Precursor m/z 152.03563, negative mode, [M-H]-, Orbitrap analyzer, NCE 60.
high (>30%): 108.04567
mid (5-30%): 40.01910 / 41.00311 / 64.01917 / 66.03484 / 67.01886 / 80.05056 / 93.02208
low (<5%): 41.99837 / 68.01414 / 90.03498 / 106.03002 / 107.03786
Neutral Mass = 153.0426
Formula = C7H7NO3
Rdbe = 5
Smiles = Cc1cc(C(=O)O)[nH]c(=O)c1
